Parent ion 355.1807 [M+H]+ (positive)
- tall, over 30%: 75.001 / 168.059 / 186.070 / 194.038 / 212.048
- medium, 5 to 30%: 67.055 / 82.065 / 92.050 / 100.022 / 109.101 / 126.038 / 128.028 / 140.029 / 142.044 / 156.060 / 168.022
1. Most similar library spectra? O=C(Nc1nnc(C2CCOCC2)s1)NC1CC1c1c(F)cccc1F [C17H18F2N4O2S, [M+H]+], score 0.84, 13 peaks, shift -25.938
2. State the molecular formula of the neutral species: C16H26N4O3S
3. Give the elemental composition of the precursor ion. C16H27N4O3S+
4. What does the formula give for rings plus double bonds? 6
5. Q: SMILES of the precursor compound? O=C(NCC1(O)CCCCCC1)Nc1nnc(C2CCOCC2)s1
6. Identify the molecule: 1-[(1-hydroxycycloheptyl)methyl]-3-[5-(oxan-4-yl)-1,3,4-thiadiazol-2-yl]urea
7. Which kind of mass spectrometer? Bruker timsTOF Pro 2
8. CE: 60 eV
9. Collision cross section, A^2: 190.6
